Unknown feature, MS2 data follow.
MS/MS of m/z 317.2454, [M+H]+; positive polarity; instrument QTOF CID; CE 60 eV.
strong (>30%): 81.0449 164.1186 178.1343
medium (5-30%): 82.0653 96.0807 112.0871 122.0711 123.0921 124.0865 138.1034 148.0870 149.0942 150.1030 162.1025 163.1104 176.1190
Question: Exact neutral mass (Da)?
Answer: 316.2375
Question: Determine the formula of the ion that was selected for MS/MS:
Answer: C17H29N6+
Question: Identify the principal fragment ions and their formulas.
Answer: 178.1343 C10H16N3+, 164.1186 C9H14N3+, 81.0449 C4H5N2+
Question: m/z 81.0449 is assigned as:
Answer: C4H5N2+
Question: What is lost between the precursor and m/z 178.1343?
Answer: C7H13N3
Question: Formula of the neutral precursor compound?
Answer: C17H28N6
Question: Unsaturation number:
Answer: 7
Question: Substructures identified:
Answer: tertiary amine, piperidine, imidazole
Question: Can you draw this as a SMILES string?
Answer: C1CCCN(Cc2nccn2C(C)C)C1c1n[nH]c(C(C)C)n1
